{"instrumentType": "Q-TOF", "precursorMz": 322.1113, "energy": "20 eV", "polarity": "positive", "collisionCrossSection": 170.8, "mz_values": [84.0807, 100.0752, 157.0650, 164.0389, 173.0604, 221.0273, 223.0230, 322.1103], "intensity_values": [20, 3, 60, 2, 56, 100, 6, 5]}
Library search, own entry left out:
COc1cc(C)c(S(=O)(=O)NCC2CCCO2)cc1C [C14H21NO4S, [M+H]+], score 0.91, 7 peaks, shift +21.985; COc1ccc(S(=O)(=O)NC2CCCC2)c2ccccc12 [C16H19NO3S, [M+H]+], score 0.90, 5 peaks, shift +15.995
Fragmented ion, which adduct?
[M+H]+
Which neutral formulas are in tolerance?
C16H19NO4S (+1.7 ppm), C9H14ClF2N9 (+3.6 ppm), C15H22Cl2FNO (-6.9 ppm); 51 CHNOPSFCl formulas within 10 ppm
Which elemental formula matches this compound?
C16H19NO4S
Looking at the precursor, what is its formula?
C16H20NO4S+
Assign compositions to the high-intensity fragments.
221.0273 C11H9O3S+; 157.0650 C11H9O+; 84.0807 C5H10N+
Annotation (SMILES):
COc1ccc(S(=O)(=O)NCC2CCCO2)c2ccccc12
What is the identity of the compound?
4-methoxy-N-[(oxolan-2-yl)methyl]naphthalene-1-sulfonamide
